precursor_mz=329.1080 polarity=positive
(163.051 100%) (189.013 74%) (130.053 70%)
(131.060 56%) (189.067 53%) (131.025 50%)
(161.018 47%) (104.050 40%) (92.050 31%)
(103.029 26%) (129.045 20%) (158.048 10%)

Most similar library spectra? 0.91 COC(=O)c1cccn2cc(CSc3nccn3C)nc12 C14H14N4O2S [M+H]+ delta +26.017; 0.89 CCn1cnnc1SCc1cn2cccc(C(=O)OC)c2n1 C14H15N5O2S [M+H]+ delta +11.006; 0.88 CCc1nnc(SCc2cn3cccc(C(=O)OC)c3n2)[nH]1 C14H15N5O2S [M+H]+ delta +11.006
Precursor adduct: [M+H]+
Elemental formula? C16H16N4O2S
Major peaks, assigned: 189.067 C10H9N2O2+, 189.013 C9H5N2OS+, 163.051 C8H7N2O2+, 161.018 C8H5N2S+, 131.060 C8H7N2+, 131.025 C7H3N2O+, 130.053 C8H6N2+, 92.050 C6H6N+
Seeing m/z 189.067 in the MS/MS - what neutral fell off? C6H8N2S
Compound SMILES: COC(=O)c1cccn2cc(CSc3nccn3C3CC3)nc12
Instrument: Bruker timsTOF Pro 2
CE: 60 eV
